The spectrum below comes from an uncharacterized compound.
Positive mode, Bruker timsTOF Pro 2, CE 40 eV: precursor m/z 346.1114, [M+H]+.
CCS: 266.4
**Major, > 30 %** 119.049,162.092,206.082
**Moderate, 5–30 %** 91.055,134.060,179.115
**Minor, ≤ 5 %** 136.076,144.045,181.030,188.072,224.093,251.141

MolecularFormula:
C18H19NO4S
Connectivity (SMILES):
O=C(O)C(CNS(=O)(=O)c1ccc(C2CC2)cc1)c1ccccc1
